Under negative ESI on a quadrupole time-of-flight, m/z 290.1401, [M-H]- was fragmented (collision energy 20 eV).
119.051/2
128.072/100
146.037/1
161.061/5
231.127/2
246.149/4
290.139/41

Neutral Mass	291.1471
Candidate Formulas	C16H21NO4 (+1.1 ppm), C13H22FNO5 (-2.8 ppm), C9H18F5N5 (-3.0 ppm), C11H21F4NO3 (+5.6 ppm), C17H22FNS (+5.8 ppm); 17 CHNOPSFCl formulas within 10 ppm
Formula	C16H21NO4
Fragments	246.149 C15H20NO2-, 161.061 C10H9O2-, 128.072 C6H10NO2-
Neutral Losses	CO2 (carbon dioxide) to 246.149
Smiles	COc1ccc(CCC(=O)N2CCCCC2C(=O)O)cc1
